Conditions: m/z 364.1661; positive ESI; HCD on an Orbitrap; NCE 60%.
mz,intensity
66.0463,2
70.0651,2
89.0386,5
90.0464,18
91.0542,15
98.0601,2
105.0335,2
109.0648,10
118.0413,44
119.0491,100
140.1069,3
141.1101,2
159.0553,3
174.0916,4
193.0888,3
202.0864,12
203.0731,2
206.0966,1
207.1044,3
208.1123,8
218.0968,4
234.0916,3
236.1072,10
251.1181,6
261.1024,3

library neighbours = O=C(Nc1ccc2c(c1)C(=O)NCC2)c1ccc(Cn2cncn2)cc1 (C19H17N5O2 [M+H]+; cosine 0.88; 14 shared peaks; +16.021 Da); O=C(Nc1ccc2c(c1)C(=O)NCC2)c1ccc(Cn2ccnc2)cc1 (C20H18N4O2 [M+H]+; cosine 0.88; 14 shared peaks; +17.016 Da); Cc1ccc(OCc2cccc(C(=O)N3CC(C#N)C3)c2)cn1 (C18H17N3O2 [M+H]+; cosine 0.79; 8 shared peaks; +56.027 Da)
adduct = [M+H]+
neutral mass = 363.1583
candidate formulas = C21H21N3O3 (+1.5 ppm), C9H21F4N9S (+3.2 ppm), C12H28Cl2FN5O2 (-4.4 ppm); 35 CHNOPSFCl formulas within 5 ppm
formula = C21H21N3O3
fragments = 202.0864 C12H12NO2+; 119.0491 C8H7O+; 118.0413 C8H6O+; 91.0542 C7H7+; 90.0464 C7H6+
groups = amide; lactam; benzene ring
smiles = C1(=O)NCCc2ccc(NC(=O)c3ccc(CN4CCCC4=O)cc3)cc21
